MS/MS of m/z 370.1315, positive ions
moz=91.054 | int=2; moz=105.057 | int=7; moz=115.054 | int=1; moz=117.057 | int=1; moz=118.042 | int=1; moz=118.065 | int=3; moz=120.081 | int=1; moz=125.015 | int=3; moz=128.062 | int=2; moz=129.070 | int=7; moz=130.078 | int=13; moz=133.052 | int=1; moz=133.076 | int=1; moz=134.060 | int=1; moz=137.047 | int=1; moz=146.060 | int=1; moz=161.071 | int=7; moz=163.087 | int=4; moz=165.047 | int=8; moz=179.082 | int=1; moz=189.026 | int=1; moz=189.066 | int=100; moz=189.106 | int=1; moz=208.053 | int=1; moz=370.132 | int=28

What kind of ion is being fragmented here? [M+H]+
Formula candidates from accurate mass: C20H20ClN3O2 (-0.5 ppm), C13H20ClN9S (-2.3 ppm), C18H24FNO2S2 (+2.6 ppm), C18H25ClNO3P (-5.0 ppm); 47 CHNOPSFCl formulas within 5 ppm
What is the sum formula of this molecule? C20H20ClN3O2
Major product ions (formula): 189.066 C10H9N2O2+; 165.047 C10H10Cl+; 163.087 C9H11N2O+; 161.071 C9H9N2O+; 130.078 C10H10+; 129.070 C10H9+; 125.015 C7H6Cl+; 105.057 C7H7N+
Degrees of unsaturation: 12
Compound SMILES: O=C1NCCN1c1ccc(C(=O)N2CCCC2c2cccc(Cl)c2)cc1
Instrument: Orbitrap ID-X
Which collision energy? stepped or merged NCE 20/45/60
